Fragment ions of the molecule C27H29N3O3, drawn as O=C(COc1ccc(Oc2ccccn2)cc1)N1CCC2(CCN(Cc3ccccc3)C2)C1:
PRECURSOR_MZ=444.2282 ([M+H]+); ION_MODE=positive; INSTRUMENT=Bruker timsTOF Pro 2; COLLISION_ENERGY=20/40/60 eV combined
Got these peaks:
>30%: 444.229 [C27H30N3O3+]; 91.055 [C7H7+] | 5-30%: 215.155 [C14H19N2+]; 108.082 [C7H10N+] | <5%: 290.118; 200.071 [C12H10NO2+]; 318.113 [C20H16NO3+]; 110.097 [C7H12N+]
CCS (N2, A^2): 195.8
